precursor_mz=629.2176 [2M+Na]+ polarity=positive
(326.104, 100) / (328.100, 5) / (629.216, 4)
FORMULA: C16H18ClN3O
RDBE: 9
INSTRUMENT: Bruker timsTOF Pro 2
COLLISION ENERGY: 20 eV
CCS: 247.3
